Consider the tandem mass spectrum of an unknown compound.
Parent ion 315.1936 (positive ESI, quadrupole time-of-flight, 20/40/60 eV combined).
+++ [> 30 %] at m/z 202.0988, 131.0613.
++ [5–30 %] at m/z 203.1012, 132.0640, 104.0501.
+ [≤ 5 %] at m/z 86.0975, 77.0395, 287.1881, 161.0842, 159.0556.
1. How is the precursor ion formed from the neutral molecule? [M+H]+
2. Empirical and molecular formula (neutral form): C16H22N6O
3. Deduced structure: CCN(CCNC(=O)Cc1ccc(-n2cnnn2)cc1)C1CC1
